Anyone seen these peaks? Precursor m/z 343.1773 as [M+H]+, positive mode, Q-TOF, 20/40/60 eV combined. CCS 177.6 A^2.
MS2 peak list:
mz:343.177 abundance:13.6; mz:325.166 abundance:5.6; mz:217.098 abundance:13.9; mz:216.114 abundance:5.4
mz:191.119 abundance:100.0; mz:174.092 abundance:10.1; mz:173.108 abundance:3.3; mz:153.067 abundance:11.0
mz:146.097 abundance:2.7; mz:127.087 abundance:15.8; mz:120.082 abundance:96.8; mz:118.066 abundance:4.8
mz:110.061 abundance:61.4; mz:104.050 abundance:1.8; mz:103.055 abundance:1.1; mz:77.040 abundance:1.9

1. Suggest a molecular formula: C18H22N4O3
2. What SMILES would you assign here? Cc1nc(CNC(=O)NC2CC(C)N(c3ccccc3)C2=O)oc1C
